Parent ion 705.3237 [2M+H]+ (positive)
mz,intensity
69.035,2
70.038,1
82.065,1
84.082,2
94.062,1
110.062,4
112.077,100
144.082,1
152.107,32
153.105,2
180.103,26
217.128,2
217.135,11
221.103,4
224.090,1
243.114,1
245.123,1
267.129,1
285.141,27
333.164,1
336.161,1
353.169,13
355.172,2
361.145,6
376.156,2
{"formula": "C18H22F2N2O3", "smiles": "Cc1ccc(NC(=O)C2CCN(C(=O)C3CC3)CC2)cc1OC(F)F", "instrument": "Bruker timsTOF Pro 2", "collision_energy": "60 eV", "ccs": "246.7"}
